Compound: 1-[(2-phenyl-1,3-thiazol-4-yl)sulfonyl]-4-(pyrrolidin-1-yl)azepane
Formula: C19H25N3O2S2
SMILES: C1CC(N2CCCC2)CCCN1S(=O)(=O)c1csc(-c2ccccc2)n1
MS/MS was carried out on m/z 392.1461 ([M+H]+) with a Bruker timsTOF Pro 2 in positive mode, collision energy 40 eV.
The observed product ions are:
strong (>30%): 160.022 [C9H6NS+] 223.984 [C9H6NO2S2+] 267.026
medium (5-30%): 96.082 [C6H10N+] 121.011 176.017 203.064 257.111 321.074 [C15H17N2O2S2+]
weak (<5%): 174.038 253.010
Collision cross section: 192.3
